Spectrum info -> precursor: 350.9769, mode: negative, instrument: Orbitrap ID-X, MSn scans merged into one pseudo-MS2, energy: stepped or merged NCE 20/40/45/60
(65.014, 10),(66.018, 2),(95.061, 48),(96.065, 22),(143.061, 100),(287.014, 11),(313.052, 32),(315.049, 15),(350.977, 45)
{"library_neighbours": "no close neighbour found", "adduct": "[M-H]-", "neutral_mass": "351.9840", "formula": "C15H10Cl2N2O2S", "precursor_ion": "C15H9Cl2N2O2S-", "groups": "aniline nitrogen, sulfonamide, benzene ring, pyridine, aryl chloride", "smiles": "O=S(=O)(Nc1cccc2cccnc12)c1ccc(Cl)c(Cl)c1"}
